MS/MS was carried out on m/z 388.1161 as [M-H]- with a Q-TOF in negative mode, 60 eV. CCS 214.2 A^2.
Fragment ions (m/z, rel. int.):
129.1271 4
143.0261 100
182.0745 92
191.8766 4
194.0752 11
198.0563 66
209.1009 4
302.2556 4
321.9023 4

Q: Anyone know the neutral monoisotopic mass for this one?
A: 389.1236
Q: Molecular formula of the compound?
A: C19H15N7O3
Q: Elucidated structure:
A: n1nc(C(=O)Nc2cc(-c3ncc[nH]3)ccc2C)cn1-c1cccc([N+](=O)[O-])c1
Q: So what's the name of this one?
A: N-[5-(1H-imidazol-2-yl)-2-methylphenyl]-1-(3-nitrophenyl)-1H-1,2,3-triazole-4-carboxamide
